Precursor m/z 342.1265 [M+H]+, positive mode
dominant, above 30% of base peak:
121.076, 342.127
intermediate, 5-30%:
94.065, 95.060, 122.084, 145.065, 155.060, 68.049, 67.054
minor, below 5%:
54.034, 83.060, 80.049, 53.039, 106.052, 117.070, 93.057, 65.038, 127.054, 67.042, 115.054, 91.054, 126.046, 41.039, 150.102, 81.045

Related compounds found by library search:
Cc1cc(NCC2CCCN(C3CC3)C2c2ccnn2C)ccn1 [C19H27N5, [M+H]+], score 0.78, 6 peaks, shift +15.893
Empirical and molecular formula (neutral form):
C18H19N3O2S
Can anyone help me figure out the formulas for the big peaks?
122.084 C7H10N2+, 121.076 C7H9N2+, 95.060 C5H7N2+, 94.065 C6H8N+, 83.060 C4H7N2+, 80.049 C5H6N+, 68.049 C4H6N+, 54.034 C3H4N+
Which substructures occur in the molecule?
sulfonamide; benzene ring; pyrazole
Name:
4-methyl-1-{[1-(naphthalene-1-sulfonyl)azetidin-3-yl]methyl}-1H-pyrazole
Can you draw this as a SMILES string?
Cc1cnn(CC2CN(S(=O)(=O)c3cccc4ccccc34)C2)c1
MS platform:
Orbitrap ID-X, MSn scans merged into one pseudo-MS2
Energy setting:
merged NCE 20/40/45/60
